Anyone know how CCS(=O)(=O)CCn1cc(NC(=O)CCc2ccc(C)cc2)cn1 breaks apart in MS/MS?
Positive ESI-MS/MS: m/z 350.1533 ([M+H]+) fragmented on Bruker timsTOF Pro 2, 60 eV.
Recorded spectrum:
74.9901 14
77.0389 11
79.0542 14
83.0478 33
91.0541 9
93.0006 24
103.0545 10
105.0702 100
117.0701 6
119.0860 25
CCS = 186.2
